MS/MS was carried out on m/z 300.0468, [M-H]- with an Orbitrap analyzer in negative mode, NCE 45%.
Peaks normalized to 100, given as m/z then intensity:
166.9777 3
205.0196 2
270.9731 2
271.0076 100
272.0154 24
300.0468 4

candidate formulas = C11H10ClF2N5O (-0.4 ppm), C13H16ClNO3S (+0.4 ppm), C10H11N3O8 (-1.8 ppm), C8H17Cl2N5OS (+3.3 ppm); 28 CHNOPSFCl formulas within 5 ppm
formula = C13H16ClNO3S
fragments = 272.0154 C11H11ClNO3S-, 271.0076 C11H10ClNO3S-
smiles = CCOc1cc(C(=S)N2CCOCC2)cc(Cl)c1O
name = 2-chloro-6-ethoxy-4-(4-morpholinylcarbothioyl)phenol
